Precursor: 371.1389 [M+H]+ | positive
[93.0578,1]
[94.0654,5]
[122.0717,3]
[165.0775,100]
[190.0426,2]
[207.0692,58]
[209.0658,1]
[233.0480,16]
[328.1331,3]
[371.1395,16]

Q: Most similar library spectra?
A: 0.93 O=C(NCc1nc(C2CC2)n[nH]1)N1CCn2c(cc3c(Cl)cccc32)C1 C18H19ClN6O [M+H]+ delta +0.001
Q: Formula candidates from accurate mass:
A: C15H28ClFN2OS2 (+0.2 ppm), C19H22F3O2P (+1.8 ppm), C18H19ClN6O (+2.0 ppm), C15H23ClN6OS (-7.1 ppm); 107 CHNOPSFCl formulas within 10 ppm
Q: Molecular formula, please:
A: C18H19ClN6O
Q: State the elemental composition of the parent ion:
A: C18H20ClN6O+
Q: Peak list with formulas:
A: 233.0480 C12H10ClN2O+, 207.0692 C11H12ClN2+, 165.0775 C7H9N4O+
Q: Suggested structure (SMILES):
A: C=CCn1cc(CNC(=O)N2CCn3c(cc4c(Cl)cccc43)C2)nn1
Q: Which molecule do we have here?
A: 9-chloro-N-{[1-(prop-2-en-1-yl)-1H-1,2,3-triazol-4-yl]methyl}-1H,2H,3H,4H-pyrazino[1,2-a]indole-2-carboxamide
Q: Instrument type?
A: Bruker timsTOF Pro 2
Q: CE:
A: 20 eV
Q: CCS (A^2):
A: 185.7
